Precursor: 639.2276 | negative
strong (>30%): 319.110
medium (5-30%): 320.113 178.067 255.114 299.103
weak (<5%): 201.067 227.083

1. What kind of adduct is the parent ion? [2M-H]-
2. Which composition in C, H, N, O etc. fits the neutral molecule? C16H17FN2O4
3. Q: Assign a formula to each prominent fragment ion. 319.110 C16H16FN2O4-, 299.103 C16H15N2O4-, 255.114 C15H15N2O2-, 178.067 C10H9FNO-
4. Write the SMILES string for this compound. C1(NC(=O)c2cc(N3CCCC3=O)ccc2F)(C(=O)O)CCC1
5. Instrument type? Bruker timsTOF Pro 2
6. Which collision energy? 40 eV
7. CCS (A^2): 239.1
